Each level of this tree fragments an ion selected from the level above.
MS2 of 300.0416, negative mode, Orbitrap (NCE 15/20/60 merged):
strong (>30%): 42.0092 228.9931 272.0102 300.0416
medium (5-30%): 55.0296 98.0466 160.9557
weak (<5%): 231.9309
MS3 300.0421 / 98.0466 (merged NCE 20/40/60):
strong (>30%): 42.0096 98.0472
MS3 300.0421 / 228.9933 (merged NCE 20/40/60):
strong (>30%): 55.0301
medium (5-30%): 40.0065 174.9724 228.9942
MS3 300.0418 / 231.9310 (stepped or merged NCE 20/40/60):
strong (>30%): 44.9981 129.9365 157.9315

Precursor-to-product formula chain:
C11H12Cl2N5O-, minus C9H8Cl2O gives C2H4N5-
Q: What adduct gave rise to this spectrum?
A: [M-H]-
Q: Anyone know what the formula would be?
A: C11H13Cl2N5O
Q: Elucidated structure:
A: CCOc1c(Cl)cc(Cl)cc1CNc1nnnn1C
